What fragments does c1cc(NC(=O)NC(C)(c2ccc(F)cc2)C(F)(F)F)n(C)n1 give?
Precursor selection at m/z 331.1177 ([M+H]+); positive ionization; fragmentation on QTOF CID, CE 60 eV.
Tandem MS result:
(69.045,3%)
(71.060,7%)
(81.045,30%)
(83.048,41%)
(96.056,15%)
(98.072,100%)
(124.051,59%)
(127.035,10%)
(151.036,2%)
Collision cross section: 167.0
